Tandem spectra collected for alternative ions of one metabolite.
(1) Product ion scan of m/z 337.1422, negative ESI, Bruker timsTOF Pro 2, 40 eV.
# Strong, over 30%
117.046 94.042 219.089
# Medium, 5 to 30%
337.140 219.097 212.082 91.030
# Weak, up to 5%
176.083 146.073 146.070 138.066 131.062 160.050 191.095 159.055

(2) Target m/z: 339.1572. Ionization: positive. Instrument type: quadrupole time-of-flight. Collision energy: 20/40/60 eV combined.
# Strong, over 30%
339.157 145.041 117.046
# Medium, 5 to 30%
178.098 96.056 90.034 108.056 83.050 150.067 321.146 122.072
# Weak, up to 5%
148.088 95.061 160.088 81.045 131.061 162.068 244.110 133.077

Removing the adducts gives 338.1495 from 337.1422 as [M-H]-, 338.1499 from 339.1572 as [M+H]+.
{"formula": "C17H18N6O2", "fragments": "from the [M-H]- precursor, 219.089 C10H11N4O2-, 212.082 C12H10N3O-, 117.046 C7H5N2-, 94.042 C4H4N3-, 91.030 C5H3N2-", "smiles": "O=C(NC1CCOCC1Nc1ccncn1)c1ccn2cncc2c1", "name": "N-[(3S,4S)-3-[(pyrimidin-4-yl)amino]oxan-4-yl]imidazo[1,5-a]pyridine-7-carboxamide"}
